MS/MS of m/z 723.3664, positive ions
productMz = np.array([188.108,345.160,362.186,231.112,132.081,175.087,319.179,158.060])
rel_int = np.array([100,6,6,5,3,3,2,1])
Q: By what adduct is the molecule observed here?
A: [2M+H]+
Q: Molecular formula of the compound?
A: C22H23N3O2
Q: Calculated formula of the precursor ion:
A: C44H47N6O4+
Q: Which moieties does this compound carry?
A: amide; lactam; benzene ring; indole
Q: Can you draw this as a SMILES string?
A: Cc1ccc2[nH]c(C(=O)NC(C)c3cccc(N4CCCC4=O)c3)cc2c1
Q: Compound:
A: 5-methyl-N-{1-[3-(2-oxopyrrolidin-1-yl)phenyl]ethyl}-1H-indole-2-carboxamide
Q: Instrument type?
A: Bruker timsTOF Pro 2
Q: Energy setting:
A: 40 eV
Q: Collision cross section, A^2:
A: 263.0
